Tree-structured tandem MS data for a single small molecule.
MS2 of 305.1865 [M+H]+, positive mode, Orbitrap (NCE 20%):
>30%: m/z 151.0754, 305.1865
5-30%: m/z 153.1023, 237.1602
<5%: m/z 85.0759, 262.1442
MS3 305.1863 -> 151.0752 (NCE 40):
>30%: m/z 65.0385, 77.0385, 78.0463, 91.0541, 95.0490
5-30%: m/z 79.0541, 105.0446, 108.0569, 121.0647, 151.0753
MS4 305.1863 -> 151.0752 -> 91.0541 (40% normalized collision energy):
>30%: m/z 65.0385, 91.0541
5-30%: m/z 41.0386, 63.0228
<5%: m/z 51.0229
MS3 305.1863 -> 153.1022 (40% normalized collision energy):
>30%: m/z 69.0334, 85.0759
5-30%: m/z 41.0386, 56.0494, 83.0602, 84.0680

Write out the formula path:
C17H25N2O3+ -(C8H14N2O)-> C9H11O2+ -(C2H4O2)-> C7H7+
C17H25N2O3+ -(C9H12O2)-> C8H13N2O+
Formula	C17H24N2O3
Smiles	COc1cc(CN2CCN(C(=O)C3CC3)CC2)cc(OC)c1
